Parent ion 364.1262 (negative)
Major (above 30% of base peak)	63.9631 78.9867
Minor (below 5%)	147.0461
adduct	[M-H]-
formula	C15H27NO5S2
fragments	78.9867 CH3O2S-; 63.9631 O2S-
smiles	CCCCN(C(=O)CS(=O)(=O)C1CCCC1)C1CCS(=O)(=O)C1
instrument	Bruker timsTOF Pro 2
collision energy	60 eV
ccs	189.3
